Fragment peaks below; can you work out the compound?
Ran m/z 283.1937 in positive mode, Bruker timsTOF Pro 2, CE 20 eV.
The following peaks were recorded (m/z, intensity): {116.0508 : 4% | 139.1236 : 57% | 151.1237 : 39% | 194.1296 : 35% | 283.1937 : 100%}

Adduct [M+H]+ -> M = 283.1937 - 1.0073 = 282.1864 Da
We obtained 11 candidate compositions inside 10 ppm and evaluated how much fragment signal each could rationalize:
C16H27ClN2 +0.5 ppm, 71%
C14H23FN4O +3.0 ppm, 100%
C17H22N4 +7.0 ppm, 74%
Fragment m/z 194.1296 (C10H16N3O+) is derivable from C14H23FN4O only; C17H22N4 lacks the atoms for it.
Looks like C14H23FN4O is the answer: fragments fit, +3.0 ppm, RDBE 5.
The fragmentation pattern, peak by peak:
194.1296 C10H16N3O+, loss of C4H8FN
139.1236 C8H15N2+, loss of C6H9FN2O
116.0508 C5H7FNO+, loss of C9H17N3
Possible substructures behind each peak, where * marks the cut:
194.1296 *C(=O)NCc1cn(CCCC)nc1C
139.1236 *c1cn(CCCC)nc1C
116.0508 *C(=O)N1CCC(F)C1
The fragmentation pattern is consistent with C(C)CCn1cc(CNC(=O)N2CCC(F)C2)c(C)n1, formula C14H23FN4O.
